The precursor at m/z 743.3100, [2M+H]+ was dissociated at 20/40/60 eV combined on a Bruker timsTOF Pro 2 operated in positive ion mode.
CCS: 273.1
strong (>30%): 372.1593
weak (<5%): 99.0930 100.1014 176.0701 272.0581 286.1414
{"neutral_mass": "371.1515", "formula": "C16H25N3O5S", "fragments": "99.0930 C5H11N2+", "smiles": "O(C)C(C)C(=O)Nc1cc(S(=O)(=O)N2CCN(C)CC2)ccc1OC"}
